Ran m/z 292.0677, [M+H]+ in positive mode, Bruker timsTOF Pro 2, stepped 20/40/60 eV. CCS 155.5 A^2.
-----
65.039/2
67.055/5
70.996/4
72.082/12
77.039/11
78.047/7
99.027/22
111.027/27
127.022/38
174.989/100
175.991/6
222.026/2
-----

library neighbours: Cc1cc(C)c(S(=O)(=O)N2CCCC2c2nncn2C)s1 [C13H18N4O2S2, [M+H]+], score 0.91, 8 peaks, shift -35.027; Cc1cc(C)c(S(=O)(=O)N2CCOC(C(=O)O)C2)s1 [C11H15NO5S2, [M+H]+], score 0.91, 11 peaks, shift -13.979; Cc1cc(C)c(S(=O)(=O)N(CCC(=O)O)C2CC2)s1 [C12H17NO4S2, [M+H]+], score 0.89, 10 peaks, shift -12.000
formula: C11H17NO4S2
fragments: 174.989 C6H7O2S2+; 111.027 C6H7S+; 99.027 C5H7S+; 72.082 C4H10N+
rdbe: 4
smiles: Cc1cc(C)c(S(=O)(=O)N(CC(=O)O)C(C)C)s1
